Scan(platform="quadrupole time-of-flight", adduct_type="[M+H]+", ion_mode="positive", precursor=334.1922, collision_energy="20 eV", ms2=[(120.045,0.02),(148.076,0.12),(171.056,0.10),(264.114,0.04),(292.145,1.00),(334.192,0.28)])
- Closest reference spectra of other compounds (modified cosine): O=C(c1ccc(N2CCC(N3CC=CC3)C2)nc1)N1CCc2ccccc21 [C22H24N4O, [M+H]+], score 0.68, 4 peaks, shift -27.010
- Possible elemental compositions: C21H23N3O (+2.4 ppm), C13H24F5N3O (+2.9 ppm), C11H21F2N9O (+3.6 ppm), C17H29ClFNO2 (-6.5 ppm); 26 CHNOPSFCl formulas within 10 ppm
- Which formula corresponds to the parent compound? C21H23N3O
- functional_groups: amide; aniline nitrogen; nitrile; benzene ring
- Which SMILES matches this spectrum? c1cc(C#N)cc2c1CCN2C(=O)c1ccc(N(CC)C(C)C)cc1
